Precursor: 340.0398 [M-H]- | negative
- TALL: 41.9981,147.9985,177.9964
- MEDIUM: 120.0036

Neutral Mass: 341.0470
Formula: C16H11N3O4S
Smiles: NC(=O)c1ccc(NC(=O)c2cc3cc([N+](=O)[O-])ccc3s2)cc1
Instrument: Orbitrap ID-X
Collision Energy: NCE 60
